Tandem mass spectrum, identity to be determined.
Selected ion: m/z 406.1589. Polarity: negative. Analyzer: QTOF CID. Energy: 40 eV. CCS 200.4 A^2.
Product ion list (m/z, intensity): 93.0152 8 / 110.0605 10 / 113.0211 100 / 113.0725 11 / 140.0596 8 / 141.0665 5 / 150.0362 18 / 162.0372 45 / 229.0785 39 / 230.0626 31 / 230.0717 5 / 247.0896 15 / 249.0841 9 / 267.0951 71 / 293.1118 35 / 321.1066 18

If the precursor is [M-H]-, then M = 406.1589 + 1.0073 = 407.1662 Da.
Elemental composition C20H23F2N3O4 (+1.3 ppm, RDBE 10), picked from 130 formulas within 10 ppm.
Here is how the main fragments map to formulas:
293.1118 C15H15F2N2O2-, loss of C5H7NO2
267.0951 C13H13F2N2O2-, loss of C7H9NO2
230.0626 C13H9FNO2-, loss of C7H13FN2O2
229.0785 C13H10FN2O-, loss of C7H12FNO3
113.0211 C6H3F2-, loss of C14H19N3O4
Identity: 1-(2,4-difluorobenzoyl)-N-[2,5-dioxo-1-(propan-2-yl)pyrrolidin-3-yl]piperidine-4-carboxamide, C20H23F2N3O4, structure CC(C)N1C(=O)CC(NC(=O)C2CCN(C(=O)c3ccc(F)cc3F)CC2)C1=O.
Spatial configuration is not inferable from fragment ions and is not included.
